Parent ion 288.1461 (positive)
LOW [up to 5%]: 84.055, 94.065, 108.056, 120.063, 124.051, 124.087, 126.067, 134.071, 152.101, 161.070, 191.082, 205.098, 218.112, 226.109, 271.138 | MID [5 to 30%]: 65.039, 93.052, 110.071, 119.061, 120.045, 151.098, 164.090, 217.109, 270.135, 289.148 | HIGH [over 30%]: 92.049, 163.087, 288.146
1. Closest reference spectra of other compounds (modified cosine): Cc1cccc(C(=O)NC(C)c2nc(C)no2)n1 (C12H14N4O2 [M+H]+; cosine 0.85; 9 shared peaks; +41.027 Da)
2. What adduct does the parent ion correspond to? [M+H]+
3. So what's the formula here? C14H17N5O2
4. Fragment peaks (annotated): 163.087 C9H11N2O+, 151.098 C7H11N4+, 92.049 C6H6N+
5. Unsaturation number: 9
6. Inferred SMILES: Cc1cccc(C(=O)N2CCOC(c3nc(C)n[nH]3)C2)n1
7. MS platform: Bruker timsTOF Pro 2
8. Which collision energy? 20/40/60 eV combined
9. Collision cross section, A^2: 162.0
